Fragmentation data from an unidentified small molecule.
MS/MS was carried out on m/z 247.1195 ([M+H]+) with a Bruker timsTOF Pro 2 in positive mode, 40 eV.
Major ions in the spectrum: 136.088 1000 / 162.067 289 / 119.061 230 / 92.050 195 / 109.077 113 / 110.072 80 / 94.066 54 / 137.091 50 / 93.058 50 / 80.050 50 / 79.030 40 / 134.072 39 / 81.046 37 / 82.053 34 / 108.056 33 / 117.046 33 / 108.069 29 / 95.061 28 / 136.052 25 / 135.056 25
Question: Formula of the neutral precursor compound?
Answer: C12H14N4O2
Question: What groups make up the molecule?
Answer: alcohol, urea, alkyne
Question: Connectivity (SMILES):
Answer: C#CC(CO)NC(=O)Nc1ccc(C2CC2)nn1
